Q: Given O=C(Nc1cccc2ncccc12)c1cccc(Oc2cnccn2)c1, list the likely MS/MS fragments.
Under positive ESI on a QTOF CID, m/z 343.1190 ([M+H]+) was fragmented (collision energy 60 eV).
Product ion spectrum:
Major [30-100%]: 116.050	171.056. Moderate [5-30%]: 89.039	117.056	142.053	143.061	144.068	146.061	199.051. Minor [0-5%]: 79.030	102.035	118.064.
CCS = 191.5
